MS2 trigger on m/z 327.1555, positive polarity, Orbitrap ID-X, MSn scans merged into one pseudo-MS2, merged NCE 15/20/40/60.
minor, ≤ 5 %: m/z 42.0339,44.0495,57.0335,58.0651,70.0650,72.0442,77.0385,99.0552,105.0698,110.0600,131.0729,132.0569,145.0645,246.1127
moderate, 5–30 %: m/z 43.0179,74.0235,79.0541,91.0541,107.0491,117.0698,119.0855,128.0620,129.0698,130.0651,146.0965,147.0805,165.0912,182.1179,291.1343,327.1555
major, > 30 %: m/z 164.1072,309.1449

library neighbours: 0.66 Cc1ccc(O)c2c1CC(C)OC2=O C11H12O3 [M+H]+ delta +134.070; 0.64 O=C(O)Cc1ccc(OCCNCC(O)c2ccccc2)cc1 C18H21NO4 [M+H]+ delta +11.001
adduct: [M+H]+
neutral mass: 326.1478
formula: C15H22N2O6
class: Organic acids and derivatives > Carboxylic acids and derivatives > Amino acids, peptides, and analogues
smiles: CC(NC(=O)C(N)CC(O)C(=O)O)C(O)C12CC1CC=CC2=O
